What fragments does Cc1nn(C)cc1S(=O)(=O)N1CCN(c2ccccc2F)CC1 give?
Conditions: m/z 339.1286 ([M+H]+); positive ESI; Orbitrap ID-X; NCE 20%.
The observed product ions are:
strong (>30%): 179.0977 [C10H12FN2+] 180.1055 339.1279 [C15H20FN4O2S+]
medium (5-30%): 138.0712 [C8H9FN+] 243.0595 [C10H12FN2O2S+]
weak (<5%): 159.0221 [C5H7N2O2S+]
